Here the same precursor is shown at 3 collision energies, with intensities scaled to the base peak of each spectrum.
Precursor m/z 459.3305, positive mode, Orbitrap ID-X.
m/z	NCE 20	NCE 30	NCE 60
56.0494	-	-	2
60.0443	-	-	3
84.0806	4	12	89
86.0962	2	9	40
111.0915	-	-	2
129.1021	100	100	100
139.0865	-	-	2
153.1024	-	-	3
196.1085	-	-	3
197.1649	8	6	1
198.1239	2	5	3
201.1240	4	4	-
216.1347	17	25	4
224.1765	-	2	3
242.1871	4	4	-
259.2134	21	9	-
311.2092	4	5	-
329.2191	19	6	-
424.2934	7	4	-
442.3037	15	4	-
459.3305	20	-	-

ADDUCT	[M+H]+
FRAGMENTS	442.3037 C21H40N5O5+, 329.2191 C15H29N4O4+, 259.2134 C12H27N4O2+, 216.1347 C9H18N3O3+, 129.1021 C6H13N2O+, 86.0962 C5H12N+, 84.0806 C5H10N+
FORMULA	C21H42N6O5
SMILES	CC(C)CC(N)C(=O)NC(CO)C(=O)NC(CCCCN)C(=O)NC(CC(C)C)C(N)=O
